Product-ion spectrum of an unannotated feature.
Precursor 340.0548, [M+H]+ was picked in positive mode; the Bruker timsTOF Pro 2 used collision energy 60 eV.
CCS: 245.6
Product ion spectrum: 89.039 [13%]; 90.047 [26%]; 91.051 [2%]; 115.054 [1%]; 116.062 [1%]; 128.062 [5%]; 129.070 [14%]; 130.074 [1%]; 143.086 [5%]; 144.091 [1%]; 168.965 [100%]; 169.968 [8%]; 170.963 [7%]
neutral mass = 339.0470
precursor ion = C15H19BrNO3+
formula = C15H18BrNO3
rdbe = 7
smiles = Brc1ccc(C(NC(=O)C(C)C(=O)O)C2CCC2)cc1
name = 2-{[(4-bromophenyl)(cyclobutyl)methyl]carbamoyl}-2-methylacetic acid
